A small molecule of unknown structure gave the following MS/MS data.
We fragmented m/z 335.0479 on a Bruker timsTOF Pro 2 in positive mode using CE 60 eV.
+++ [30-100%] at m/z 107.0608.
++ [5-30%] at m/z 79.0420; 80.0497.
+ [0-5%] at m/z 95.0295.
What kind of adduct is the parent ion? [M+H]+
State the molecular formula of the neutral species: C13H10F4N2O2S
Elucidated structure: O=S(=O)(c1ccccc1F)N(CC(F)(F)F)c1ccncc1
